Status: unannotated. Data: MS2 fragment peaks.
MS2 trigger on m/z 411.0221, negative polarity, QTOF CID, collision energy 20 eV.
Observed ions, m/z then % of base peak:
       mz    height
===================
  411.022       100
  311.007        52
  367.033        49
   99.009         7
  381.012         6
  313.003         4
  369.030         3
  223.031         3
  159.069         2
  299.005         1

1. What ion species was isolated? [M-H]-
2. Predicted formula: C17H14ClFN2O5S
3. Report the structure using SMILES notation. O=C(O)C1CC(=O)N(c2ccc(S(=O)(=O)Nc3cccc(Cl)c3F)cc2)C1
